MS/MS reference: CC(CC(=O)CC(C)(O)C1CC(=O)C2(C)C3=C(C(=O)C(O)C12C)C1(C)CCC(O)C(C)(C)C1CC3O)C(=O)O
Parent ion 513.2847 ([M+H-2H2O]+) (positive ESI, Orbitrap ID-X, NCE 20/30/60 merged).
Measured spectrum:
69.033 65 C4H5O+
121.101 36 C9H13+
189.091 31 C12H13O2+
413.250 37
431.258 32
441.242 46
449.269 47 C29H37O4+
459.253 100
467.279 50 C29H39O5+
477.264 96 C30H37O5+
495.272 67 C30H39O6+
513.283 63 C30H41O7+
